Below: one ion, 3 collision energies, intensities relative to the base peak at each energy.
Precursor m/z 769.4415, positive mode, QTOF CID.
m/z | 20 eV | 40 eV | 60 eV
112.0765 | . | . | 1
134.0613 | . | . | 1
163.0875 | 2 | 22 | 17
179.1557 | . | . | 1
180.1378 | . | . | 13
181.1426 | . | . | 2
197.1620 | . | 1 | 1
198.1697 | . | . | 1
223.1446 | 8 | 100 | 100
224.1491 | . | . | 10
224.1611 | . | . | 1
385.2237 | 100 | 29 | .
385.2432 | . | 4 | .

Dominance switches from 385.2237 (C21H29N4O3+) to 223.1446 (C12H19N2O2+) across the collision energy range.
- Precursor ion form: [2M+H]+
- Annotate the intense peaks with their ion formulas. 385.2237 C21H29N4O3+, 223.1446 C12H19N2O2+, 180.1378 C11H18NO+, 163.0875 C9H11N2O+
- What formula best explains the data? C21H28N4O3
- What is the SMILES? O=C(NCCc1noc2ccccc12)NC1CCC(C(=O)N2CCCCC2)C1
